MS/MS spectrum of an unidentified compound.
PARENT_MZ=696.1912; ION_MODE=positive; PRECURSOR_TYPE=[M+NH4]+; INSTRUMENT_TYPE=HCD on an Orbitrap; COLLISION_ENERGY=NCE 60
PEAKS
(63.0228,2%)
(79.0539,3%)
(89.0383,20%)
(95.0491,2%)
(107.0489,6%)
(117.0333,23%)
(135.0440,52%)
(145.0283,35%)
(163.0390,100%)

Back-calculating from [M+NH4]+, 696.1912 - 18.0338 yields a neutral mass of 678.1574 Da.
My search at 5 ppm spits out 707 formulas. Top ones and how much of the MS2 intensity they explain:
C33H25F3N4O9 0.0 ppm, 100%
C44H26ClF3O2 0.0 ppm, 100%
C34H30O15 -1.6 ppm, 100%
Tied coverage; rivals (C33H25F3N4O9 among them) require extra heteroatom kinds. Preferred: C34H30O15, -1.6 ppm, RDBE 20.
Diagnostic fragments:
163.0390 C9H7O3+, loss of C25H27NO12; caffeoyl acylium
145.0283 C9H5O2+, loss of C25H29NO13
135.0440 C8H7O2+, loss of C26H27NO13
117.0333 C8H5O+, loss of C26H29NO14
107.0489 C7H7O+, loss of C27H27NO14
89.0383 C7H5+, loss of C27H29NO15
Taken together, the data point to 3,4,5-tricaffeoylquinic acid (C34H30O15; Oc1cc(C=CC(=O)OC2CC(O)(C(=O)O)CC(OC(=O)C=Cc3ccc(O)c(O)c3)C2OC(=O)C=Cc2ccc(O)c(O)c2)ccc1O).
What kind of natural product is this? Shikimates and Phenylpropanoids / Phenylpropanoids (C6-C3) / Cinnamic acids and derivatives
Most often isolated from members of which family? Asteraceae
